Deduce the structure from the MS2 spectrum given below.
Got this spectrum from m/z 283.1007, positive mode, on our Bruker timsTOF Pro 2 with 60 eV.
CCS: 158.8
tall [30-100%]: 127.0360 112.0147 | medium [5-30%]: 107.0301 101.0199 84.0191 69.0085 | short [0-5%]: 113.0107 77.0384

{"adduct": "[M+H]+", "neutral_mass": "282.0928", "fragments": "127.0360 C7H5F2+; 112.0147 C3H2N3O2+; 84.0191 C2H2N3O+; 69.0085 C2HN2O+", "diagnostic_ions": "77.0384 = phenyl", "formula": "C12H12F2N4O2", "rdbe": "8", "groups": "amide, benzene ring, aryl fluoride", "smiles": "C(C)(Cc1c(F)cccc1F)NC(=O)c1nc(=O)[nH][nH]1"}
